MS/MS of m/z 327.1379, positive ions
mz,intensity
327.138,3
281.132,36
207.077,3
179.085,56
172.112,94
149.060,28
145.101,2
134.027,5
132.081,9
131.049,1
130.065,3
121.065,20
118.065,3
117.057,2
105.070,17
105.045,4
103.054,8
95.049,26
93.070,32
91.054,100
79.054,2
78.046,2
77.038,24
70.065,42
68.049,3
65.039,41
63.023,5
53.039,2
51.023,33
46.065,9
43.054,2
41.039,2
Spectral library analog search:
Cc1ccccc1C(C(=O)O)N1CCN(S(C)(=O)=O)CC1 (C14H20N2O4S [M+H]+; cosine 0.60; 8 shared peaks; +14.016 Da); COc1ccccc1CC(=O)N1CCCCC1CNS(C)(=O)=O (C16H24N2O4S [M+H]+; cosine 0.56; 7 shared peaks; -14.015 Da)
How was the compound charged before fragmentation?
[M+H]+
Deduce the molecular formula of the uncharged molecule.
C15H22N2O4S
Looking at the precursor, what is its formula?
C15H23N2O4S+
Peak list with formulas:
179.085 C6H15N2O2S+; 172.112 C12H14N+; 91.054 C7H7+
Compute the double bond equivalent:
6
Deduced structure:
CCNS(=O)(=O)C1CCN(C(C(=O)O)c2ccccc2C)C1
MS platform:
Orbitrap ID-X, MSn scans merged into one pseudo-MS2
CE:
NCE 20/30/40/60 merged
